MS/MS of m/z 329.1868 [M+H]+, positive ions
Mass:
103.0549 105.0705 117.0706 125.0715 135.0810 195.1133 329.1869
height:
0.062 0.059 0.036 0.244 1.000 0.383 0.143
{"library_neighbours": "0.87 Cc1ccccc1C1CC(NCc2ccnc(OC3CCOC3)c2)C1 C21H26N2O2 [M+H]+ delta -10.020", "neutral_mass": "328.1787", "candidate_formulas": "C14H27F3N2OS (-0.3 ppm), C13H30Cl2N4O (-0.4 ppm), C11H26ClFN6O2 (+1.7 ppm), C19H24N2O3 (+2.5 ppm), C17H23F3N2O (+10.0 ppm); 39 CHNOPSFCl formulas within 10 ppm", "formula": "C19H24N2O3", "smiles": "COCC(NCc1ccnc(OC2CCOC2)c1)c1ccccc1", "instrument": "Bruker timsTOF Pro 2", "collision_energy": "20 eV", "ccs": "187.4"}
